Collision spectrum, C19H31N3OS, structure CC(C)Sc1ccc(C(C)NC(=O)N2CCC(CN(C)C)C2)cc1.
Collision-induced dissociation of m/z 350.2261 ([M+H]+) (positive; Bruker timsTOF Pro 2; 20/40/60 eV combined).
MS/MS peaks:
Mz = np.array([103.0545, 104.0622, 109.0110, 135.0269, 137.0426, 172.1449, 179.0896, 350.2261])
i = np.array([0.12, 0.13, 0.09, 0.17, 0.76, 0.12, 1.00, 0.09])
